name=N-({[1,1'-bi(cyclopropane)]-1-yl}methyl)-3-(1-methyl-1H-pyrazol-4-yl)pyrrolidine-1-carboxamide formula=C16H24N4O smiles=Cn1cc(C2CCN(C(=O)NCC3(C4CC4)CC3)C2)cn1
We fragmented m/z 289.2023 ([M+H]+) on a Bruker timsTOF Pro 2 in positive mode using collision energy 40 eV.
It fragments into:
strong (>30%): 135.0922 [C8H11N2+]
medium (5-30%): 94.0655 [C6H8N+] 95.0605 [C5H7N2+] 108.0809 [C7H10N+] 120.0689 [C7H8N2+] 133.0768 [C8H9N2+] 178.0982 [C9H12N3O+]
weak (<5%): 77.0389 [C6H5+] 93.0575 [C6H7N+] 118.0657 [C8H8N+] 123.0925 [C7H11N2+] 150.1031 [C8H12N3+]
Collision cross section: 172.3
